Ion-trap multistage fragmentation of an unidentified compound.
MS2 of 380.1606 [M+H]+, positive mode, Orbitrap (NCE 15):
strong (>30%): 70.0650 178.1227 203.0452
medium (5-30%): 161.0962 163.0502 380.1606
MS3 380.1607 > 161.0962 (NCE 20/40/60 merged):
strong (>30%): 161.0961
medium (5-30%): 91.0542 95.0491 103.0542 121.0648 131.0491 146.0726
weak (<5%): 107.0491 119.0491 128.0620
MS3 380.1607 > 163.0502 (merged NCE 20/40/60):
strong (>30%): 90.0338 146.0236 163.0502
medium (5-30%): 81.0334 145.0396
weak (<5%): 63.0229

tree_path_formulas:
C21H22N3O4+ -(C10H9N3O3)-> C11H13O+
C21H22N3O4+ -(C13H15NO2)-> C8H7N2O2+
Q: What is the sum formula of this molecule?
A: C21H21N3O4
Q: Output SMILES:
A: O=c1c2ccccc2[nH]c(=O)n1CC(=O)N1CCCC1c1ccc(OC)cc1
